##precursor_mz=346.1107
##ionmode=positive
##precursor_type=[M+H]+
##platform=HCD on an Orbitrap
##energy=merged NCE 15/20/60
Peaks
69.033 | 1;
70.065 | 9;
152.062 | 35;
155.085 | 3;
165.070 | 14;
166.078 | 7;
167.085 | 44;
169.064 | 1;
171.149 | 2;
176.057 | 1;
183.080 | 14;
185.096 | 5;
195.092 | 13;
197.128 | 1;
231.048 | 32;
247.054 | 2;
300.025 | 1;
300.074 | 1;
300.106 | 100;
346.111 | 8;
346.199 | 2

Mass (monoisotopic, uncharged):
345.1035
Molecular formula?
C18H19NO4S
Which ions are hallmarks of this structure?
70.065 = pyrrolinium (proline/pyrrolidine immonium)
Putative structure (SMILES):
Cc1ccc(-c2ccc(S(=O)(=O)N3CCCC3C(=O)O)cc2)cc1
